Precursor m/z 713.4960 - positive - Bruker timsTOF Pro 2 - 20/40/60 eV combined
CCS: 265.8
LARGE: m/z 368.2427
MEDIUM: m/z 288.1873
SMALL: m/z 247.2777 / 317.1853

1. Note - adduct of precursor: [2M+Na]+
2. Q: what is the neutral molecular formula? C19H31N5O
3. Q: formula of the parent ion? C38H62N10NaO2+
